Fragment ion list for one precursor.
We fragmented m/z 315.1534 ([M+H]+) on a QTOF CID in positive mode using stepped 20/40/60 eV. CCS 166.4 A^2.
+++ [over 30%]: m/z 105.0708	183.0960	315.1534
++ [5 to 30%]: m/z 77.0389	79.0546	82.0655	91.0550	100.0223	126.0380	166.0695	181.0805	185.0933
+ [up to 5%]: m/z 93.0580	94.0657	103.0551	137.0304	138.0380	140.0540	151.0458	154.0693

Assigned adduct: [M+H]+. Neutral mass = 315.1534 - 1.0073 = 314.1461 Da.
Mass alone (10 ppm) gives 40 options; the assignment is C18H22N2OS, error +2.7 ppm, RDBE 9.
Fragment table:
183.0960 C9H15N2S+, loss of C9H8O
181.0805 C9H13N2S+, loss of C9H10O
166.0695 C9H12NS+, loss of C9H11NO
126.0380 C6H8NS+, loss of C12H15NO
105.0708 C8H9+, loss of C10H14N2OS
100.0223 C4H6NS+, loss of C14H17NO
91.0550 C7H7+, loss of C11H16N2OS; benzyl/tropylium
82.0655 C5H8N+, loss of C13H15NOS
77.0389 C6H5+, loss of C12H18N2OS; phenyl
Assigned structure Cc1csc(C2CCN(C(=O)CCc3ccccc3)CC2)n1; molecular formula C18H22N2OS.
